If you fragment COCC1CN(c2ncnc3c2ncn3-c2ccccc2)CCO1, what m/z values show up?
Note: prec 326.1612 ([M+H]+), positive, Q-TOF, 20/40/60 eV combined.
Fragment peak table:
|mass/charge|rel_int|Annotation|
|---|---|---|
|168.056|9.4||
|195.068|11.7|C11H7N4+|
|211.099|8.1||
|224.094|9.9|C12H10N5+|
|238.109|56.0|C13H12N5+|
|250.109|9.8|C14H12N5+|
|294.136|11.0|C16H16N5O+|
|326.162|100.0|C17H20N5O2+|
